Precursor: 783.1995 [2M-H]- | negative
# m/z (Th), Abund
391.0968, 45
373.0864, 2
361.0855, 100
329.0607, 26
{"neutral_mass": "392.1042", "formula": "C18H20N2O6S", "precursor_ion": "C36H39N4O12S2-", "smiles": "COC(=O)C(CO)NC(=O)c1cccc(S(=O)(=O)Nc2cccc(C)c2)c1", "instrument": "Bruker timsTOF Pro 2", "collision_energy": "40 eV", "ccs": "263.2"}
